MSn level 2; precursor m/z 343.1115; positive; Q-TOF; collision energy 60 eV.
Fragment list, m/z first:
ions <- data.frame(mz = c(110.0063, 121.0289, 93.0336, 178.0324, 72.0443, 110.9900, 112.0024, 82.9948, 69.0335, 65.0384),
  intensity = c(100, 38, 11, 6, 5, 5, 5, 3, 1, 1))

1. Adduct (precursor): [M+H]+
2. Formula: C18H18N2O3S
3. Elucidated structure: o1c(-c2ccsc2)nc(COc2ccc(C(=O)N(C)C)cc2)c1C
